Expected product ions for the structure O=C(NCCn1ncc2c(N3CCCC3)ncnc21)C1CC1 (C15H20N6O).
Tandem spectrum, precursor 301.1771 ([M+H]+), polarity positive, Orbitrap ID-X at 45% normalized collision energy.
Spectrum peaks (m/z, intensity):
peak_mz:69.0332, int:0.05
peak_mz:112.0754, int:0.14
peak_mz:190.1086, int:1.00
peak_mz:216.1245, int:0.08
peak_mz:233.1511, int:0.08
